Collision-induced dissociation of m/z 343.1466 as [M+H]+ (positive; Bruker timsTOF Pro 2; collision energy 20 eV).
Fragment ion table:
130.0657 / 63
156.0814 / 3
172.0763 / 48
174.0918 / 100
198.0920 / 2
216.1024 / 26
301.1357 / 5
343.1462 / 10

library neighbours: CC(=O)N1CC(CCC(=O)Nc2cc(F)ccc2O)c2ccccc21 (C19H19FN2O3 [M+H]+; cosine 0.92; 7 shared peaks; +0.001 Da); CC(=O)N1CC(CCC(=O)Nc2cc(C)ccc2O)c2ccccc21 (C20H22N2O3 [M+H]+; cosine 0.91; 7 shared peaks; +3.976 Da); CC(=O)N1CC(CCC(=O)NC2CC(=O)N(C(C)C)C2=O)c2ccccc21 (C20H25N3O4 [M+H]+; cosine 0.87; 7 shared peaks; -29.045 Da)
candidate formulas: C14H23ClN6S (-0.1 ppm), C11H26N4O4S2 (-0.7 ppm), C19H19FN2O3 (+4.0 ppm), C14H17F3N6O (-6.6 ppm); 66 CHNOPSFCl formulas within 10 ppm
formula: C19H19FN2O3
fragments: 301.1357 C17H18FN2O2+, 216.1024 C13H14NO2+, 174.0918 C11H12NO+
smiles: CC(=O)N1CC(CCC(=O)Nc2cccc(O)c2F)c2ccccc21
